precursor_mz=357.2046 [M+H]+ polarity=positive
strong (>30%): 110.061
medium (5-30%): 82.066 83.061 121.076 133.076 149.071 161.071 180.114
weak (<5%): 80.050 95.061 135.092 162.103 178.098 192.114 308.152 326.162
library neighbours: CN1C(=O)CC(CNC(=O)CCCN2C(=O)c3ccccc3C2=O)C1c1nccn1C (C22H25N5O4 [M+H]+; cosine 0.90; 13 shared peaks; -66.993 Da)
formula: C18H24N6O2
smiles: Cc1nc(C)c(C(=O)NCC2CC(=O)N(C)C2c2nccn2C)nc1C
instrument: Bruker timsTOF Pro 2
collision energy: 40 eV
